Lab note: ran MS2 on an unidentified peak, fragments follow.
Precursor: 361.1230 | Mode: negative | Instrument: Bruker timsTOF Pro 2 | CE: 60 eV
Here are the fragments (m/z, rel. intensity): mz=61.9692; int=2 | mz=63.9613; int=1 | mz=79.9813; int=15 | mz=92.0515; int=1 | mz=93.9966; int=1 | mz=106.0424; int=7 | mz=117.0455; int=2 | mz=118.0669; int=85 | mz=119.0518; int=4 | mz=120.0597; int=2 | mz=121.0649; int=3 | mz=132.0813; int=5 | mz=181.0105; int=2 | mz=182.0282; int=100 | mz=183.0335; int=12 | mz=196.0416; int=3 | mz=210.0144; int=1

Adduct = [M-H]-
Formula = C18H22N2O4S
Smiles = COc1cc(CC(=O)NC(C)c2cccc(S(N)(=O)=O)c2)ccc1C
Name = 2-(3-methoxy-4-methylphenyl)-N-[1-(3-sulfamoylphenyl)ethyl]acetamide
